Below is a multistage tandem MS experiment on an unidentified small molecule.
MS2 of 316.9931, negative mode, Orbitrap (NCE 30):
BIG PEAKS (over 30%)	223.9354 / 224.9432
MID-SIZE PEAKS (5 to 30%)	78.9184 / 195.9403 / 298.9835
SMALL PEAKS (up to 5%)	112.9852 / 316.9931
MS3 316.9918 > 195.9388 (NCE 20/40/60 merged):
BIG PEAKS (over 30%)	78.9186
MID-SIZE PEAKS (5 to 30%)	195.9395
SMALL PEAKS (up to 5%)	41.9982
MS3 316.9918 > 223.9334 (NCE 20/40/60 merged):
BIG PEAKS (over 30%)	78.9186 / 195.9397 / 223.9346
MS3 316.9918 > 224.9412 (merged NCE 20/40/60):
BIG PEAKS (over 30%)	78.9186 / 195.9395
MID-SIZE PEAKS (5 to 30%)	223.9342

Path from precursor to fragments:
C14H10BrN2O2- -(C7H7NO)-> C7H3BrNO-
{"adduct": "[M-H]-", "formula": "C14H11BrN2O2", "smiles": "O=C1Nc2ccc(Br)cc2C1(O)Cc1ccccn1"}
